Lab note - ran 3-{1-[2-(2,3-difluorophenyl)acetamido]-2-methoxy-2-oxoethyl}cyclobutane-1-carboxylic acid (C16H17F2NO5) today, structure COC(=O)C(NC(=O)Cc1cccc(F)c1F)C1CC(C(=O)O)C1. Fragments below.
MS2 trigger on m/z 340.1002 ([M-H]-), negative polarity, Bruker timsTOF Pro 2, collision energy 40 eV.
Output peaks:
110.060	11	C6H8NO-
126.056	100	C6H8NO2-
127.036	42	C7H5F2-
152.032	50	C8H4F2N-
153.016	13	C8H3F2O-
154.051	17	C7H8NO3-
173.078	7
186.077	50	C8H12NO4-
